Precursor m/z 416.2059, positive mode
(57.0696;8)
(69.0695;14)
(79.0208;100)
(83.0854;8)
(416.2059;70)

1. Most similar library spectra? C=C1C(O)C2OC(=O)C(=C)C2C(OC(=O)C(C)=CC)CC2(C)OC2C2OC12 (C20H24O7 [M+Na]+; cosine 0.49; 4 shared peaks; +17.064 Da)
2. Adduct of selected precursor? [M+Na]+
3. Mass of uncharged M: 393.2165
4. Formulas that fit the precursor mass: C14H29ClFN9O (-0.2 ppm), C22H27N5O2 (+0.5 ppm), C18H32FNO7 (+1.0 ppm), C17H28ClN9 (+2.7 ppm), C11H29F2N7O6 (+4.9 ppm); 25 CHNOPSFCl formulas within 5 ppm
5. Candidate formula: C22H27N5O2
6. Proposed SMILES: CCCc1cc(=O)n(CC(=O)NCCc2ccccc2)c(-n2nc(C)cc2C)n1
7. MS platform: Orbitrap ID-X
8. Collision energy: 45% (normalized)
